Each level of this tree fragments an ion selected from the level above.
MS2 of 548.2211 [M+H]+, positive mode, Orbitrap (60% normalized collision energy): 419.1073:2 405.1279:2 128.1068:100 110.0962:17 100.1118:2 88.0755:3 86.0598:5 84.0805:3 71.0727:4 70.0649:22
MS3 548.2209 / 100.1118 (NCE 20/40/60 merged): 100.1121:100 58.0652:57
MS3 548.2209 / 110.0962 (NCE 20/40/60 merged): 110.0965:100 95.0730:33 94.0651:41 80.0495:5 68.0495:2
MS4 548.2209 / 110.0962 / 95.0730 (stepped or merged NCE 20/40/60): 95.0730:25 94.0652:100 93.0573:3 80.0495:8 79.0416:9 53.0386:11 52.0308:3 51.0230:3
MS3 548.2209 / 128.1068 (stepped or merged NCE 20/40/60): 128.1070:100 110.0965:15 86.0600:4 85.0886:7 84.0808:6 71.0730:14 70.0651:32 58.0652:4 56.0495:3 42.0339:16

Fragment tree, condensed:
C30H34N3O5S+, minus C24H20N2O5S gives C6H14N+
C30H34N3O5S+, minus C23H22N2O5S gives C7H12N+, minus CH3 gives C6H9N+
C30H34N3O5S+, minus C23H20N2O4S gives C7H14NO+
Formula	C30H33N3O5S
Smiles	CC1CN(CC(=O)Nc2ccc3c(c2)Cc2cccc(-c4cc(=O)cc(N5CCOCC5)o4)c2S3)CC(C)O1
